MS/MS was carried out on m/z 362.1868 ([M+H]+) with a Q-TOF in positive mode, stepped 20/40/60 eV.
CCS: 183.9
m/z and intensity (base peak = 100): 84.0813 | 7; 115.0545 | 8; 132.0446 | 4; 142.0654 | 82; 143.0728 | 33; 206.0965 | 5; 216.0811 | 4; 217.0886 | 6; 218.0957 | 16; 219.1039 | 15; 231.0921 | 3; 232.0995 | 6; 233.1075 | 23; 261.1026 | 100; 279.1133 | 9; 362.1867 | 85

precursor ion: C22H24N3O2+
fragments: 261.1026 C17H13N2O+, 233.1075 C16H13N2+, 232.0995 C16H12N2+, 218.0957 C16H12N+, 217.0886 C16H11N+, 143.0728 C10H9N+, 142.0654 C10H8N+, 84.0813 C5H10N+
diagnostic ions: 84.0813 = tetrahydropyridinium (piperidine type)
formula: C22H23N3O2
rdbe: 13
groups: amide; alcohol; aniline nitrogen; benzene ring; pyridine; piperidine
smiles: O=C(c1cccc(NCc2cnc3ccccc3c2)c1)N1CCCC(O)C1
